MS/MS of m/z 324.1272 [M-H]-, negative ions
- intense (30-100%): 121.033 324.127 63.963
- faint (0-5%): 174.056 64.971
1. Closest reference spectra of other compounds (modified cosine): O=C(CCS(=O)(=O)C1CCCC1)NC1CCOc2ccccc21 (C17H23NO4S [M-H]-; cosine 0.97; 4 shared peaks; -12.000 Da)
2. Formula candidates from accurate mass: C16H23NO4S (-0.9 ppm), C15H21FN3O2P (-3.3 ppm), C11H21ClFN5O3 (+8.6 ppm); 39 CHNOPSFCl formulas within 10 ppm
3. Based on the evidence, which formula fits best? C16H23NO4S
4. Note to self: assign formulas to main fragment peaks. 174.056 C10H8NO2-, 121.033 C4H9O2S-, 63.963 O2S-
5. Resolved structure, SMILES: CC(C)CS(=O)(=O)CCC(=O)NC1CCOc2ccccc21
6. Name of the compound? N-(3,4-dihydro-2H-1-benzopyran-4-yl)-3-(2-methylpropanesulfonyl)propanamide
7. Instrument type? Bruker timsTOF Pro 2
8. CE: stepped 20/40/60 eV
9. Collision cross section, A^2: 174.6
